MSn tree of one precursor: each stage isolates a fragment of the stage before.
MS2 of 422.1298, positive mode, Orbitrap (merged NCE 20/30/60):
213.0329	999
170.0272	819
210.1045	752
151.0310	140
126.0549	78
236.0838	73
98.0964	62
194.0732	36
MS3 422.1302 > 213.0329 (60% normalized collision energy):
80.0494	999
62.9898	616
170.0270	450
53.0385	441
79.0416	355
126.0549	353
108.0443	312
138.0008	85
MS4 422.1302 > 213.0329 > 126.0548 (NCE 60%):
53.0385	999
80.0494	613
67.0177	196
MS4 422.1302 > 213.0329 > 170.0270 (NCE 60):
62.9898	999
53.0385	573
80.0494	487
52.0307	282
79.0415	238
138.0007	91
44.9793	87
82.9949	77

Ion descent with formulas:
C20H25ClN3O3S+ -(C12H16ClN)-> C8H9N2O3S+ -(CHNO)-> C7H8NO2S+
What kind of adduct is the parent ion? [M+H]+
Anyone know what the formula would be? C20H24ClN3O3S
Give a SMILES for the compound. CC1(c2ccc(Cl)cc2)CCN(C(=O)NCc2ncccc2S(C)(=O)=O)CC1
